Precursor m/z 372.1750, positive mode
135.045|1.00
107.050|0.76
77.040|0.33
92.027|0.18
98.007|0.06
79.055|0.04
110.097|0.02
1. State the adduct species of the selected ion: [M+H]+
2. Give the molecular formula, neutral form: C20H25N3O2S
3. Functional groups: amide; methoxy; tertiary amine; benzene ring; piperidine; thiazole
4. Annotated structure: COc1cccc(C(=O)N2CCC3(CC2)CC3N(C)Cc2nccs2)c1
5. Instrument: Bruker timsTOF Pro 2
6. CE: 60 eV
7. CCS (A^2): 186.3
